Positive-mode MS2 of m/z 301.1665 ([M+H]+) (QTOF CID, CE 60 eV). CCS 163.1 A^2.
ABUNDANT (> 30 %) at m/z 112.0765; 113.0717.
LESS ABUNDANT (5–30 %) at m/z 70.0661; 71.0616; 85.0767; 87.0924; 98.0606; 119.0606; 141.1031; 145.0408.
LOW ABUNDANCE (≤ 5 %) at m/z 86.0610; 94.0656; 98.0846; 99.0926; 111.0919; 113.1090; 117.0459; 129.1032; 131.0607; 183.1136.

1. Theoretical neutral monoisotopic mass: 300.1586
2. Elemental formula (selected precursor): C16H21N4O2+
3. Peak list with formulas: 113.0717 C5H9N2O+; 112.0765 C6H10NO+; 70.0661 C4H8N+
4. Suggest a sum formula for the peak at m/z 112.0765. C6H10NO+
5. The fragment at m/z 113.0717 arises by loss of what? C11H12N2O
6. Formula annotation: C16H20N4O2
7. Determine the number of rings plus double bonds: 9
8. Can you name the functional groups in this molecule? amide, benzene ring, piperazine, imidazole
9. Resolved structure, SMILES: CC(=O)N1CCN(C(=O)CCn2cnc3ccccc32)CC1
